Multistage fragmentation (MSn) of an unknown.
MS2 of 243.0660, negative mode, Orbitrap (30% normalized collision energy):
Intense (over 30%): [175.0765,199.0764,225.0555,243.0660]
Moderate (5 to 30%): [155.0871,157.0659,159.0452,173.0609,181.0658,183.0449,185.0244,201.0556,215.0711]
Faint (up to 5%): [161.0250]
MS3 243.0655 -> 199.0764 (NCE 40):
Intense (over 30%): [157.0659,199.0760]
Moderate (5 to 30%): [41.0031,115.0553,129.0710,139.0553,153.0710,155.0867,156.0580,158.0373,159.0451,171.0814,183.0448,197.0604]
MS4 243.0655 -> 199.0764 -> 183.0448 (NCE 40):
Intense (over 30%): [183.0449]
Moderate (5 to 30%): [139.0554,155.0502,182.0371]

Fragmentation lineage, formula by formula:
C14H11O4- -(CO2)-> C13H11O2- -(CH4)-> C12H7O2-
adduct	[M-H]-
formula	C14H12O4
np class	Shikimates and Phenylpropanoids > Stilbenoids > Monomeric stilbenes
smiles	Oc1cc(O)cc(C=Cc2ccc(O)cc2O)c1
name	Oxyresveratrol
